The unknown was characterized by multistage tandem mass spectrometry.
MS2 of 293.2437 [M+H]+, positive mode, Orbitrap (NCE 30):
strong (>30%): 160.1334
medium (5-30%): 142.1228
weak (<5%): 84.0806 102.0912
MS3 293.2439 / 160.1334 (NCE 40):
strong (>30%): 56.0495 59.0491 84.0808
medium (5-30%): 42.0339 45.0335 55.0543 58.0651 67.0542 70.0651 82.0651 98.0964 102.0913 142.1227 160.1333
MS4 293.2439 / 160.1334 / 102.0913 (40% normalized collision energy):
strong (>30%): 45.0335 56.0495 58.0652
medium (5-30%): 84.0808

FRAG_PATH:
C14H33N2O4+, minus C6H15NO2 gives C8H18NO2+, minus C3H6O gives C5H12NO+
{"formula": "C14H32N2O4", "smiles": "CC(O)CN(CCN(CC(C)O)CC(C)O)CC(C)O"}
